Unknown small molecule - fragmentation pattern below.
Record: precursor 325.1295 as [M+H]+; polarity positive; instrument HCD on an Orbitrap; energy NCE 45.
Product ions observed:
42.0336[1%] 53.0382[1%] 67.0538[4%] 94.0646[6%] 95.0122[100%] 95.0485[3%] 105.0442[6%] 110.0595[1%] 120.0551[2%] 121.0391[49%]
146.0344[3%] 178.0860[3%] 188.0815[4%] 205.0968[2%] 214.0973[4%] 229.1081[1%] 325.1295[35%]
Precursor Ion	C17H17N4O3+
Formula	C17H16N4O3
Rdbe	12
Smiles	O=C(c1ccco1)N1CCCC(c2nc(-c3ccncc3)no2)C1
